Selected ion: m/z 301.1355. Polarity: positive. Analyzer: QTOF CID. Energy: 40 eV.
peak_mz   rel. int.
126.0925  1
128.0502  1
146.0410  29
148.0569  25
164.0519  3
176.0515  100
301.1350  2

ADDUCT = [M+H]+
FORMULA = C17H17FN2O2
SMILES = O=C(c1cnc2ccc(F)cc2c1)N1CCOC(C2CC2)C1
NAME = 3-(2-cyclopropylmorpholine-4-carbonyl)-6-fluoroquinoline
